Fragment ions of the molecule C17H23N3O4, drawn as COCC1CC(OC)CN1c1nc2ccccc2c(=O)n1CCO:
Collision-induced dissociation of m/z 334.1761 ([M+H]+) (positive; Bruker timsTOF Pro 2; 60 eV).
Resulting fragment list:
mz	Relative	label
90.0343	284
118.0289	31
145.0403	50	C8H5N2O+
146.0244	1000
189.0660	63	C10H9N2O2+
Ion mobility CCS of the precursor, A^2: 171.4
